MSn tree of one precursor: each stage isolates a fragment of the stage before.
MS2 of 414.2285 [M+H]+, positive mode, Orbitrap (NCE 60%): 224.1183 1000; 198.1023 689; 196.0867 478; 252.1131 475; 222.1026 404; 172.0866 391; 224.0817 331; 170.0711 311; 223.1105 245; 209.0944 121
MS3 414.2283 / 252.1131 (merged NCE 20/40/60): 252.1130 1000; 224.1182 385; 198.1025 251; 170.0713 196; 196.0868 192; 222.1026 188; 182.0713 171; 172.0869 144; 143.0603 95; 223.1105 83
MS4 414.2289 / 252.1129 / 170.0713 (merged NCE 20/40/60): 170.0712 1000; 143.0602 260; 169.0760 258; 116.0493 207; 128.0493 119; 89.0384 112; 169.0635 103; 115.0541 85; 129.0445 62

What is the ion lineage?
C25H28N5O+, minus C10H14N2 gives C15H14N3O+, minus C5H6O gives C10H8N3+
{"formula": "C25H27N5O", "smiles": "O=C(c1cccc(-c2nccnc2N2CCCC2)c1)N1CCN(c2ccccc2)CC1", "name": "2-[3-(4-PHENYLPIPERAZINE-1-CARBONYL)PHENYL]-3-(PYRROLIDIN-1-YL)PYRAZINE"}
